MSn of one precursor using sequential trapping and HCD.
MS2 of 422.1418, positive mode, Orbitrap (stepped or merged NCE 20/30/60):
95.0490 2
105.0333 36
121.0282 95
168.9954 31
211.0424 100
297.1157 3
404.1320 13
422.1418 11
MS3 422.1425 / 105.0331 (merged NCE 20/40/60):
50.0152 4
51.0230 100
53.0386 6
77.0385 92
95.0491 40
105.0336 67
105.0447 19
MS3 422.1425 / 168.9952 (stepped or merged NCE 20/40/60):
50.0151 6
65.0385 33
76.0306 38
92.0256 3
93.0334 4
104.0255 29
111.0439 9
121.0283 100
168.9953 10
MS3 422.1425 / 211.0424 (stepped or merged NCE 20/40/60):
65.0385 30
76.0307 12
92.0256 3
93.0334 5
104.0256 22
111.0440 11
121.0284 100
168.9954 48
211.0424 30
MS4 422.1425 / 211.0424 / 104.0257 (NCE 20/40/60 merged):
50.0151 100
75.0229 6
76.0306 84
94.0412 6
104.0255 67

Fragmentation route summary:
C24H24NO4S+, minus C17H19NO3S gives C7H5O+
C24H24NO4S+, minus C17H19NO gives C7H5O3S+
C24H24NO4S+, minus C14H13NO gives C10H11O3S+, minus C3H7O2S gives C7H4O+
Which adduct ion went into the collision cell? [M+H]+
Which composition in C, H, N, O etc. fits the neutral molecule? C24H23NO4S
Annotated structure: Cc1ccc(NC(=O)c2ccc(S(=O)(=O)C(C)C)cc2)c(C(=O)c2ccccc2)c1
